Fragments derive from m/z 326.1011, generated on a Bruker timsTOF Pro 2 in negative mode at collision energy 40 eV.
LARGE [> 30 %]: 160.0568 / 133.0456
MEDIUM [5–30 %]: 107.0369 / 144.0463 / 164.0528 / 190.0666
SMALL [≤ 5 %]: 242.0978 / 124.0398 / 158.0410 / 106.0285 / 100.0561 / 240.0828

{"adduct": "[M-H]-", "formula": "C16H16F3NO3", "smiles": "O=C(O)C1CN(C(=O)C2CCc3cc(F)ccc32)CC1C(F)F"}
